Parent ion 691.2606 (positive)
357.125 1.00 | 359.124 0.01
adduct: [2M+Na]+
formula: C17H22N2O3S
instrument: Bruker timsTOF Pro 2
collision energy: 20 eV
ccs: 254.8
